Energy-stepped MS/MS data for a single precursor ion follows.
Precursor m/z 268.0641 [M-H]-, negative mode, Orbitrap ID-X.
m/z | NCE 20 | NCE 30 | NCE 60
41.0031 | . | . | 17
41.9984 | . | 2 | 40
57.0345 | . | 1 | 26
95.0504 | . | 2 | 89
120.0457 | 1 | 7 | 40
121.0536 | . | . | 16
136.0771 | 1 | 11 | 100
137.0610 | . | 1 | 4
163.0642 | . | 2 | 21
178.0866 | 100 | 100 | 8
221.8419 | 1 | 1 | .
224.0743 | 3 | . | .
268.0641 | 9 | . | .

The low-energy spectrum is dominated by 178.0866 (C10H12NO2-), the high-energy spectrum by 136.0771 (C8H10NO-).
What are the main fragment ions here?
178.0866 C10H12NO2-; 163.0642 C9H9NO2-; 136.0771 C8H10NO-; 121.0536 C7H7NO-; 120.0457 C7H6NO-; 95.0504 C6H7O-; 57.0345 C3H5O-; 41.9984 CNO-
Neutral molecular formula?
C12H15NO4S
Tentative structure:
Cc1cc(C(=O)NC2(C(=O)O)CCSC2)c(C)o1
